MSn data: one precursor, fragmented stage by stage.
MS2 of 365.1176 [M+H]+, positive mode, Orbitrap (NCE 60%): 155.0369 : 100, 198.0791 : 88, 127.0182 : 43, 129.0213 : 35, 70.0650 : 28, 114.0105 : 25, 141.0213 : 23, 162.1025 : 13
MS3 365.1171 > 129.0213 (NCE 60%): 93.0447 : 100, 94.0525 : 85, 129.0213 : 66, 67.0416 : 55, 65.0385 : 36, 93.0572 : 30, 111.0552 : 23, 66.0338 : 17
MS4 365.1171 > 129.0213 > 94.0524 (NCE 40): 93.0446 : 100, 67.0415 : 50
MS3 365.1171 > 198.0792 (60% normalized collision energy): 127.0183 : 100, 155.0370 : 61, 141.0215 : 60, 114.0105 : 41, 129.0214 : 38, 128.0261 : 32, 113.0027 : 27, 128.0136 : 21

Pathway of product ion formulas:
C17H19ClFN4O2+ -(C12H13FN2O2)-> C5H6ClN2+ -(Cl)-> C5H6N2+
C17H19ClFN4O2+ -(C8H6FNO2)-> C9H13ClN3+
Formula: C17H18ClFN4O2. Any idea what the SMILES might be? COc1ccc(NC(=O)N2CCN(c3ccncc3Cl)CC2)cc1F.
